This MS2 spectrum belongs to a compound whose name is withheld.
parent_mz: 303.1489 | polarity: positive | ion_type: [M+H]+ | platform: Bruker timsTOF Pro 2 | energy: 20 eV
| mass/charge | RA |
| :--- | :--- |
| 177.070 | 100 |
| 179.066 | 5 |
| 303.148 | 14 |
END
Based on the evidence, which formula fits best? C12H22N4O3S. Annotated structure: CC(C)(C)c1nc(CN2CCN(S(C)(=O)=O)CC2)no1.
